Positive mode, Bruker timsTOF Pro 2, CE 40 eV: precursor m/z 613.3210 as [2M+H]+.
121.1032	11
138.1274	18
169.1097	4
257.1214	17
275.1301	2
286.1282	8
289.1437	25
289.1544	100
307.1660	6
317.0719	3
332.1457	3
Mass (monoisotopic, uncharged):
306.1580
Q: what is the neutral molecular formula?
C16H22N2O4
Note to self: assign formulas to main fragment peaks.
307.1660 C16H23N2O4+; 289.1544 C16H21N2O3+; 138.1274 C9H16N+
Double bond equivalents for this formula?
7
Proposed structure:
COC(=O)c1ccc(C(=O)N2CCC3(O)CCCCC3C2)[nH]1
